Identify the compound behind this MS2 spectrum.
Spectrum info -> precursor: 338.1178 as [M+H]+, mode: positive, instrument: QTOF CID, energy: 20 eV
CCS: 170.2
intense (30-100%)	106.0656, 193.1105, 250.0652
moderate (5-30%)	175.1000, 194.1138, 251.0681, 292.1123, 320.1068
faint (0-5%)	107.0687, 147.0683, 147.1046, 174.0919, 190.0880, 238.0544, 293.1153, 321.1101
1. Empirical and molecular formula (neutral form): C15H19N3O4S
2. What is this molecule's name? 2-{[4-(1-methyl-1H-pyrazole-3-sulfonamido)phenyl]methyl}butanoic acid
3. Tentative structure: c1(NS(=O)(=O)c2ccn(C)n2)ccc(CC(CC)C(=O)O)cc1
